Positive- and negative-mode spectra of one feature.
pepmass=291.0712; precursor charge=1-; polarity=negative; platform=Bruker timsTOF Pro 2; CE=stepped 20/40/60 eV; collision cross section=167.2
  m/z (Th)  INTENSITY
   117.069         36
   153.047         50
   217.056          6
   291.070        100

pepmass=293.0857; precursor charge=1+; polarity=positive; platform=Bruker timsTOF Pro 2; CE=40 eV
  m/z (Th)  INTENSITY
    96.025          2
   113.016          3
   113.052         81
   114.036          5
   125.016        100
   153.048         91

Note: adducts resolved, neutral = 292.0785 from 291.0712 as [M-H]-; 292.0784 from 293.0857 as [M+H]+.
1. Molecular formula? C15H14ClFN2O
2. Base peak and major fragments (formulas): from the [M+H]+ precursor, 113.052 C5H6FN2+
3. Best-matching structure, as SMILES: CC(C)(C(=O)Nc1ccncc1F)c1ccc(Cl)cc1
